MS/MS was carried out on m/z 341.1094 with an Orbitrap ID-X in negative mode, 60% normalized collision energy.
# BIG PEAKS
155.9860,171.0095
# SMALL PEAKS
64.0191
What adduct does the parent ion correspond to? [M-H]-
What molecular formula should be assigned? C16H23ClN2O2S
Propose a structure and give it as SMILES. COc1cc(NC(=S)NC2CCCCCC2)c(OC)cc1Cl
What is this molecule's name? N-(4-chloro-2,5-dimethoxyphenyl)-N'-cycloheptylthiourea
